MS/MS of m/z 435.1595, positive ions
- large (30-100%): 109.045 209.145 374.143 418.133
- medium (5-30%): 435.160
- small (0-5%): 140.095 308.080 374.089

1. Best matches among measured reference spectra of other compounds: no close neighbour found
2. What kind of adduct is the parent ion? [M+H]+
3. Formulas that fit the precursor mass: C21H24ClFN4O3 (+0.3 ppm), C16H25Cl2FN8O (+2.3 ppm), C16H33Cl2N2O5P (+4.2 ppm), C21H27ClN4O2S (-4.8 ppm); 112 CHNOPSFCl formulas within 5 ppm
4. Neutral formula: C21H24ClFN4O3
5. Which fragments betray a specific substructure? 109.045 = fluorobenzyl
6. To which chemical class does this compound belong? N-phenylureas
7. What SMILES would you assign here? C(c1ccc(F)cc1)N1CCN(C(=O)COc2ccc(Cl)cc2NC(N)=O)C(C)C1
8. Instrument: Orbitrap ID-X
9. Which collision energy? NCE 15%
